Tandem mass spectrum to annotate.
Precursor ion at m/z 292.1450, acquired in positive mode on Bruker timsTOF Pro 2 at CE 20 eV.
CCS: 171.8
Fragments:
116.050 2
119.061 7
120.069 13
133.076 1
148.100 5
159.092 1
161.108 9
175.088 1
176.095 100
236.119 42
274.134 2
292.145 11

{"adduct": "[M+H]+", "neutral_mass": "291.1372", "precursor_ion": "C18H18N3O+", "fragments": "236.119 C15H14N3+, 176.095 C10H12N2O+, 120.069 C7H8N2+", "formula": "C18H17N3O", "rdbe": "12", "groups": "lactam; aniline nitrogen; nitrile; benzene ring", "smiles": "CC1CN(Cc2cccc(C#N)c2)c2ccccc2NC1=O"}
